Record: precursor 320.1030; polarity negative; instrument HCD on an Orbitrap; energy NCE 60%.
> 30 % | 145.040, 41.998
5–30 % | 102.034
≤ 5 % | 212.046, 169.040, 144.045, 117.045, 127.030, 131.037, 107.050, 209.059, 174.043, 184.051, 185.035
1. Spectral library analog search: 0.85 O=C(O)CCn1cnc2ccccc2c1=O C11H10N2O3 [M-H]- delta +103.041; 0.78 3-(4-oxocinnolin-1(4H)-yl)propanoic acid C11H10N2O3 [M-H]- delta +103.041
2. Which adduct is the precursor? [M-H]-
3. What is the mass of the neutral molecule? 321.1113
4. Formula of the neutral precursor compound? C18H15N3O3
5. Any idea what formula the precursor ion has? C18H14N3O3-
6. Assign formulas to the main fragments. 212.046 C11H6N3O2-, 145.040 C8H5N2O-, 41.998 CNO-
7. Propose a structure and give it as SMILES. O=C(NC1COc2ccccc2C1)c1n[nH]c(=O)c2ccccc12
